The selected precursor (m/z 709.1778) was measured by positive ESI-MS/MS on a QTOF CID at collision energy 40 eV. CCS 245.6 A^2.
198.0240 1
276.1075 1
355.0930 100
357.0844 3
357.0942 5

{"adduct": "[2M+H]+", "formula": "C16H16F2N2O3S", "rdbe": "9"}
